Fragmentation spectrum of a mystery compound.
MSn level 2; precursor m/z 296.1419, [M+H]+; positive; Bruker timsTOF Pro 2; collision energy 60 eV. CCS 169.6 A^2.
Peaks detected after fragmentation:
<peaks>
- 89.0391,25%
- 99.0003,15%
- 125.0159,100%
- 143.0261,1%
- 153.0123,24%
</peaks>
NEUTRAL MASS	295.1339
PRECURSOR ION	C16H23ClNO2+
FRAGMENTS	125.0159 C7H6Cl+, 89.0391 C7H5+
FORMULA	C16H22ClNO2
SMILES	Cc1cc(C(=O)N2CCC(O)CC(C)(C)C2)ccc1Cl
